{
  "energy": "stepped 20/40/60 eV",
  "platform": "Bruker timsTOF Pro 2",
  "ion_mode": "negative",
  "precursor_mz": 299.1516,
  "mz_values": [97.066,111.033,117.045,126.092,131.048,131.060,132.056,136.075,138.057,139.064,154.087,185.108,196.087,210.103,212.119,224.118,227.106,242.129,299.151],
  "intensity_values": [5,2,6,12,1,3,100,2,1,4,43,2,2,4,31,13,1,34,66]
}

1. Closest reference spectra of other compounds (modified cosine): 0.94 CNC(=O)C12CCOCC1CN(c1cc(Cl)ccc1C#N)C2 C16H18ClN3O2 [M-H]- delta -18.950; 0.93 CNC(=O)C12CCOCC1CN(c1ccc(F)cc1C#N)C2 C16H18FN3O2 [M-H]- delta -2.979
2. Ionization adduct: [M-H]-
3. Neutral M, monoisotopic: 300.1586
4. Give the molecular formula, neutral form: C16H20N4O2
5. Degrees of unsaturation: 9
6. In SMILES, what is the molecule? CNC(=O)C12CCOCC1CN(c1cc(C)ncc1C#N)C2
